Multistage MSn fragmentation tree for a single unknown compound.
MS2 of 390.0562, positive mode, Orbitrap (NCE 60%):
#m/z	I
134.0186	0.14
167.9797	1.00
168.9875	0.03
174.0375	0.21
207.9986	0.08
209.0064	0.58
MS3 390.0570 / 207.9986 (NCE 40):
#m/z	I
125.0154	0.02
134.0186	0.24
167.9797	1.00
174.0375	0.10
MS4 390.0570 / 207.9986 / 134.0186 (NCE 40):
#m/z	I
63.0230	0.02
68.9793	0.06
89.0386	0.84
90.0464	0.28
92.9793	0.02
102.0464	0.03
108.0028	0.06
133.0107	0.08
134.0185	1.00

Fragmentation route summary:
C19H17ClNO4S+, minus C9H10O4 gives C10H7ClNS+
1. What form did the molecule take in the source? [M+H]+
2. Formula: C19H16ClNO4S
3. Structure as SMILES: c1(COc2ccc(OCC(=O)O)c(C)c2)nc(-c2ccccc2Cl)cs1
